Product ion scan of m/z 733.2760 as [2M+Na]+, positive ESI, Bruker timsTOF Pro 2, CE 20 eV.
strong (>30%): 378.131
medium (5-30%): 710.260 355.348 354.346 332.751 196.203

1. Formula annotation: C20H21NO5
2. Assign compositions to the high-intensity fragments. 378.131 C20H21NNaO5+
